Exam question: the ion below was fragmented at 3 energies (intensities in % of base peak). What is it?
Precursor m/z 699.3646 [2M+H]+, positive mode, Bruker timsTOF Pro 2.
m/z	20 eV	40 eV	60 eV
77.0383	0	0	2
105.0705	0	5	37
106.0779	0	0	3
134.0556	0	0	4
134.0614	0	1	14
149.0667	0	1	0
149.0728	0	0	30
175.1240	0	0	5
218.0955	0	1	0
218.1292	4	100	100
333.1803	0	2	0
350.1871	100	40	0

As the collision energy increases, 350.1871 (C21H24N3O2+) gives way to 218.1292 (C12H16N3O+) as the dominant ion.
- Fragmentation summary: 350.1871 C21H24N3O2+; 218.1292 C12H16N3O+; 134.0614 C8H8NO+; 105.0705 C8H9+
- Which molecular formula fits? C21H23N3O2
- Predicted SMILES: Cc1ccc(CC(=O)Nc2c(C)cccc2-c2nc(C(C)C)no2)cc1
